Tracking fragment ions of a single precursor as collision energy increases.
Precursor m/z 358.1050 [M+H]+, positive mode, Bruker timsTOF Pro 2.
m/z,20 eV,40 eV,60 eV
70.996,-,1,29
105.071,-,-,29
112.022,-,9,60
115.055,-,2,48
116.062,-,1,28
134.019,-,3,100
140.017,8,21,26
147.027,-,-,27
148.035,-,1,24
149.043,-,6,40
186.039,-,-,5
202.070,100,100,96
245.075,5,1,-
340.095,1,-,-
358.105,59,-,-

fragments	202.070 C12H12NS+, 140.017 C6H6NOS+, 112.022 C5H6NS+
formula	C18H19N3OS2
smiles	Cc1nc(C)c(C(=O)NCCc2nc(-c3ccccc3)c(C)s2)s1
